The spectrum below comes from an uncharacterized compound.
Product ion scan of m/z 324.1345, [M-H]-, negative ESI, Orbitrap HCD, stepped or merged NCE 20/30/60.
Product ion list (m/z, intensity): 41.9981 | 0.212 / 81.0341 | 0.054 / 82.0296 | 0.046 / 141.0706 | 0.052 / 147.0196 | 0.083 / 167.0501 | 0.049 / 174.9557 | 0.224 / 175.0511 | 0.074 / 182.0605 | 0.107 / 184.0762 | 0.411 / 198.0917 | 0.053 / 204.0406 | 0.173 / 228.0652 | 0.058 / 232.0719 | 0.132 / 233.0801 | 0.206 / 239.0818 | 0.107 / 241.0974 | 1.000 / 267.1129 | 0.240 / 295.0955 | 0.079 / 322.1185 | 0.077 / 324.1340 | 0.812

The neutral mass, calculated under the [M-H]- assumption, is 324.1345 + 1.0073 = 325.1418 Da.
Of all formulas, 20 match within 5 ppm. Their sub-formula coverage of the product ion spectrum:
C13H20ClN7O 0.0 ppm, 73%
C12H20N7O2P +0.5 ppm, 76%
C18H19N3O3 -2.7 ppm, 92%
C9H21FN7O3P -3.0 ppm, 86%
C10H21ClFN7O2 -3.5 ppm, 89%
Candidate C18H19N3O3 preferred (-2.7 ppm, RDBE 11); candidates such as C10H21ClFN7O2 achieve the same coverage only with more heteroatom kinds.
Going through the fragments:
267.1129 C16H15N2O2-, loss of C2H3NO
241.0974 C14H13N2O2-, loss of C4H5NO
233.0801 C11H11N3O3-, loss of C7H7
232.0719 C11H10N3O3-, loss of toluene (C7H8)
204.0406 C9H6N3O3-, loss of C9H12
184.0762 C12H10NO-, loss of C6H8N2O2
41.9981 CNO-, loss of C17H18N2O2; cyanate
Putative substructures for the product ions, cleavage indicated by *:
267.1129 *c1cc(C(=O)NC2CC2)cn(Cc2ccccc2)c1=O
241.0974 *c1cc(C(=O)NC)c(=O)n(Cc2ccccc2)c1
233.0801 *n1cc(C(=O)NC2CC2)cc(C(=O)NC)c1=O
232.0719 *n1cc(C(=O)NC2CC2)cc(C(=O)NC)c1=O
So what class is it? Organoheterocyclic compounds > Pyridines and derivatives > Pyridinecarboxylic acids and derivatives
Verdict: CNC(=O)c1cc(C(=O)NC2CC2)cn(Cc2ccccc2)c1=O (formula C18H19N3O3).
